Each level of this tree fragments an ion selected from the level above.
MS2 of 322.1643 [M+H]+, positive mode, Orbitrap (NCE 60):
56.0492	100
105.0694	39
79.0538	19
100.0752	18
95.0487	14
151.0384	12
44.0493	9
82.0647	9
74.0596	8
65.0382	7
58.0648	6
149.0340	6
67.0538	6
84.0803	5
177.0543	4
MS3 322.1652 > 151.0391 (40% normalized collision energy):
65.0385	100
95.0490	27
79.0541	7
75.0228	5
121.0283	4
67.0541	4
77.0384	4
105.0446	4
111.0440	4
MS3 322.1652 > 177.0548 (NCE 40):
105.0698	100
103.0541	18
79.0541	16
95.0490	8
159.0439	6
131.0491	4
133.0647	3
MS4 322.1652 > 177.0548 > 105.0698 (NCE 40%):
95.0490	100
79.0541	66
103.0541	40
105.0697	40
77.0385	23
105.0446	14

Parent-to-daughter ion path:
C17H24NO5+ -(C9H17NO2)-> C8H7O3+
C17H24NO5+ -(C7H15NO2)-> C10H9O3+ -(C2O3)-> C8H9+
formula	C17H23NO5
smiles	O=C(O)c1ccc(OCC(O)CN2CCOCC23CCC3)cc1
